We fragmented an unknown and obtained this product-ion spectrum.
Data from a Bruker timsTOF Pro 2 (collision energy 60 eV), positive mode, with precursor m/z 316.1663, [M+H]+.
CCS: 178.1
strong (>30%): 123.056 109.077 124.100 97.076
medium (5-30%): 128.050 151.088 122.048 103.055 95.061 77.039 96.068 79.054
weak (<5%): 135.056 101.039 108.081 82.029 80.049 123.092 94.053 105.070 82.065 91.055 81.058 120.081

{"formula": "C17H21N3O3", "smiles": "CCn1nc(C)c(C(=O)NCC(C(=O)O)c2ccccc2)c1C"}
